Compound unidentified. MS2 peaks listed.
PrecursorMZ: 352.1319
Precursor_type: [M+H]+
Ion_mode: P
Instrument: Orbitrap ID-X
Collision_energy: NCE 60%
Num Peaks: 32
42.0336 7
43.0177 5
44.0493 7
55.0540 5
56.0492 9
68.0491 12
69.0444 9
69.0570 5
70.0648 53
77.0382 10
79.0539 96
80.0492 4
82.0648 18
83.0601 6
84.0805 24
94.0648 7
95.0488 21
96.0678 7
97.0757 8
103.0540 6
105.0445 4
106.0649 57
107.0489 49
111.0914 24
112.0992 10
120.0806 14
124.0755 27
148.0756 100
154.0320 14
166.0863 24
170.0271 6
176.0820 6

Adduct [M+H]+ -> M = 352.1319 - 1.0073 = 351.1246 Da
Elemental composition C16H21N3O4S (-1.9 ppm, RDBE 8), picked from 39 formulas within 5 ppm.
Subformula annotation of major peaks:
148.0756 C9H10NO+, loss of C7H12N2O3S
124.0755 C7H10NO+, loss of C9H12N2O3S
111.0914 C6H11N2+, loss of C10H11NO4S
107.0489 C7H7O+, loss of C9H15N3O3S
106.0649 C7H8N+, loss of C9H14N2O4S
84.0805 C5H10N+, loss of C11H12N2O4S
70.0648 C4H8N+, loss of C12H14N2O4S
Parts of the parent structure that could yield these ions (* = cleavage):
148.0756 *c1ccc(C)c(NC(C)=O)c1
124.0755 *CCN(C(=O)C*)C1CC1
106.0649 *Nc1cc(*)ccc1C
84.0805 *CCN(*)C1CC1
Answer: C16H21N3O4S, CC(=O)Nc1cc(S(=O)(=O)N2CCN(C3CC3)C(=O)C2)ccc1C
